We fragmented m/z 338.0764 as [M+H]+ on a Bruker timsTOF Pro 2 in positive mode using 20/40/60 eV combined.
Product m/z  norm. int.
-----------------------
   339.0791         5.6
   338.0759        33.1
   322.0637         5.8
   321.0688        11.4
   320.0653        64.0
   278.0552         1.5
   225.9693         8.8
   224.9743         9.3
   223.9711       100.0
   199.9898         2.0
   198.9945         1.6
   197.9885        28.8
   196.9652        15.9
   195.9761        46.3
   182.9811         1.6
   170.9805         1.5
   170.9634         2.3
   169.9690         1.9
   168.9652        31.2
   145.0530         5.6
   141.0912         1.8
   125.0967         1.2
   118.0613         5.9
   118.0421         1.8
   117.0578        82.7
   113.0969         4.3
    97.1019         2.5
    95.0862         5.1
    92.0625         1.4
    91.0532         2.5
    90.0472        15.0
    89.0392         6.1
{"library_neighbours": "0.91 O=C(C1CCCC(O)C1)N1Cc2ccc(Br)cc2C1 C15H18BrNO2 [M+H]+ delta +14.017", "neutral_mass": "337.0677", "formula": "C16H20BrNO2", "precursor_ion": "C16H21BrNO2+", "groups": "amide; alcohol; benzene ring; aryl bromide", "smiles": "C1c2cc(Br)ccc2CN1C(=O)CC1CC(O)C1(C)C"}
